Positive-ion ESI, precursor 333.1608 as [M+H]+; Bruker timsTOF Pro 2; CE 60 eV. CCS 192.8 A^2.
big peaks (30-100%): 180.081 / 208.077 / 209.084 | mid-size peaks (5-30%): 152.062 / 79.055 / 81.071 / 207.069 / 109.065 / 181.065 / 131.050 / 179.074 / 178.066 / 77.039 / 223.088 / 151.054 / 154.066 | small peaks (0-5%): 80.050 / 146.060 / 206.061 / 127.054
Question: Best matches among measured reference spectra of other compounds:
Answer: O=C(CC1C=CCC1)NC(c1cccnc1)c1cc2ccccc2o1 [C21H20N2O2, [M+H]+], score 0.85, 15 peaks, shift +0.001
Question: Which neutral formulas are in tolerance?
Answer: C9H23F2N6O3P (-0.6 ppm), C21H20N2O2 (+3.1 ppm), C16H20F4N2O (+7.1 ppm); 51 CHNOPSFCl formulas within 10 ppm
Question: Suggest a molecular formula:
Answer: C21H20N2O2
Question: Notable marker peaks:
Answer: 77.039 = phenyl
Question: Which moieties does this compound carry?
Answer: amide; benzene ring; pyridine; furan
Question: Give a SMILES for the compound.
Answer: c12ccccc1oc(C(NC(=O)C1C3CCCC31)c1cccnc1)c2
